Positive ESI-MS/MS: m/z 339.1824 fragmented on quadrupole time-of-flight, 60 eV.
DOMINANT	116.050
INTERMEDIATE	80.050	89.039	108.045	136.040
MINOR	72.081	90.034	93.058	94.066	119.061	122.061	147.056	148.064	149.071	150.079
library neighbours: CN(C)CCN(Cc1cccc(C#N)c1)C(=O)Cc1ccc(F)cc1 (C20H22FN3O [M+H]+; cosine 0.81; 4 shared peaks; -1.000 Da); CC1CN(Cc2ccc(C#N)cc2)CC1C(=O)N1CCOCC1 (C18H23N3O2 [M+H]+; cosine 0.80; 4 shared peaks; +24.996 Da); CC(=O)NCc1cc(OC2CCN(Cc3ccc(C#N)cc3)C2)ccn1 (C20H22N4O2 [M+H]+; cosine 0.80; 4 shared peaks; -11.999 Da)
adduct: [M+H]+
candidate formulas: C19H22N4O2 (+2.5 ppm), C16H32ClO3P (-7.8 ppm), C17H32Cl2O2 (-8.3 ppm), C13H27ClN4O4 (+9.0 ppm); 38 CHNOPSFCl formulas within 10 ppm
formula: C19H22N4O2
groups: amide; tertiary amine; nitrile; benzene ring; pyridine
smiles: Cc1ccc(C(=O)N(CCN(C)C)Cc2cccc(C#N)c2)c(=O)[nH]1
